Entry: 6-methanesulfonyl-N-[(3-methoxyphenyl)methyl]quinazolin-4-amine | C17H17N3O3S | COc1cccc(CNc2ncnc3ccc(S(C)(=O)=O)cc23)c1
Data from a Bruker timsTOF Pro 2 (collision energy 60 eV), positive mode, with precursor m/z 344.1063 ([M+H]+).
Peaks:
# medium (5 to 30%)
77.039 [C6H5+] 78.047 [C6H6+] 106.042
# strong (over 30%)
91.055 [C7H7+] 121.065 [C8H9O+]
